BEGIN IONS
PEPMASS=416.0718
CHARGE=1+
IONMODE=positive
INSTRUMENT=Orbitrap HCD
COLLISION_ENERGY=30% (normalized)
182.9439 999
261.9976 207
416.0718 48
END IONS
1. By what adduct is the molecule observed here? [M+H]+
2. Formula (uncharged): C18H18BrN5O2
3. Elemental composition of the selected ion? C18H19BrN5O2+
4. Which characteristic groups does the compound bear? amide, benzene ring, pyrazole, pyrimidine, aryl bromide
5. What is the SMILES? CCCc1cc(=O)nc(-n2nc(C)cc2NC(=O)c2ccccc2Br)[nH]1
